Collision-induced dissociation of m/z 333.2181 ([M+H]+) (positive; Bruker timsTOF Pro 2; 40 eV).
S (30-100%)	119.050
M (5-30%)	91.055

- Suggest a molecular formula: C19H28N2O3
- Top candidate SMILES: C(=O)(NC1CCN(C(=O)c2ccc(C)cc2)CC1)C(C)(O)CCC
